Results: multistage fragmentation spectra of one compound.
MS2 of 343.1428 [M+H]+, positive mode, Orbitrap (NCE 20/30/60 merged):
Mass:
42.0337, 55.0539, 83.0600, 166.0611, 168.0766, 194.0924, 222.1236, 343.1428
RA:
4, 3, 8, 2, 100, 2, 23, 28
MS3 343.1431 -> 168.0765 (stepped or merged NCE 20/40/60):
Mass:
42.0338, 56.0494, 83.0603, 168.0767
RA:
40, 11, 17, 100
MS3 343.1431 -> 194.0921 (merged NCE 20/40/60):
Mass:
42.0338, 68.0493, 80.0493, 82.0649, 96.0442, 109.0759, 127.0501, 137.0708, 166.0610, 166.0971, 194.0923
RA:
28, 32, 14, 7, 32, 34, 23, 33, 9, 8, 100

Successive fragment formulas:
C14H23N4O4S+ -(C7H13NO2S)-> C7H10N3O2+
C14H23N4O4S+ -(C5H11NO2S)-> C9H12N3O2+
What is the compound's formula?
C14H22N4O4S
Resolved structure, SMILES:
Cn1cc(N2CCC(NS(=O)(=O)C3CC3)CC2)c(=O)n(C)c1=O
